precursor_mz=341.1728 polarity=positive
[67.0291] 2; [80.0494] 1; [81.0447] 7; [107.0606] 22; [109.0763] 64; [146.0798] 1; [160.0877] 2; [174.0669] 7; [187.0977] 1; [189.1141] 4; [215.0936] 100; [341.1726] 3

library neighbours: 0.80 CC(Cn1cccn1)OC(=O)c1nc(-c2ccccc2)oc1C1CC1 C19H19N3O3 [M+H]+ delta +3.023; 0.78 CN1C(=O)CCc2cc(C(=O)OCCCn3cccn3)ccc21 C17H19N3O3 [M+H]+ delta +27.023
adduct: [M+H]+
formula: C17H20N6O2
groups: ester, pyrazole, pyrimidine
smiles: Cc1cc(C)nc(-n2cc(C(=O)OCCCn3cccn3)c(C)n2)n1
name: 3-(1H-pyrazol-1-yl)propyl 1-(4,6-dimethylpyrimidin-2-yl)-3-methyl-1H-pyrazole-4-carboxylate
instrument: Bruker timsTOF Pro 2
collision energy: stepped 20/40/60 eV
ccs: 187.1
